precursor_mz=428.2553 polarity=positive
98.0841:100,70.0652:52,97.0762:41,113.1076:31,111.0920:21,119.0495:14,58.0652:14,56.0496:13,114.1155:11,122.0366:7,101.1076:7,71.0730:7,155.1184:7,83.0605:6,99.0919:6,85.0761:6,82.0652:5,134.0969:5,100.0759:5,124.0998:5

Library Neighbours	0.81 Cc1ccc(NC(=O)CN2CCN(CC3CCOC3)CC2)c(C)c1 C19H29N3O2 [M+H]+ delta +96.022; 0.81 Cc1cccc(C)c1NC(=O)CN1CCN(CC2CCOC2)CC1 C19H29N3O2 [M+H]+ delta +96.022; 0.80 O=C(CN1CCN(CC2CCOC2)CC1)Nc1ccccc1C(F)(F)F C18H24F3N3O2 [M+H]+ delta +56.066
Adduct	[M+H]+
Neutral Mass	427.2471
Formula	C24H33N3O4
Precursor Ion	C24H34N3O4+
Rdbe	10
Class	Anisoles
Groups	amide, alcohol, methoxy, tertiary amine, benzene ring, piperazine
Smiles	COc1ccccc1OCC(O)CN1CCN(CC(=O)Nc2c(C)cccc2C)CC1
Name	ranolazine
Instrument	Orbitrap ID-X
Collision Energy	60% (normalized)
